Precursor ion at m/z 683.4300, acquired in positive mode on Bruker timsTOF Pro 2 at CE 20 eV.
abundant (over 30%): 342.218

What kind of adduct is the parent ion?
[2M+H]+
How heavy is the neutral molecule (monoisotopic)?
341.2103
Which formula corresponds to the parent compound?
C20H27N3O2
Note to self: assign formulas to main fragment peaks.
342.218 C20H28N3O2+
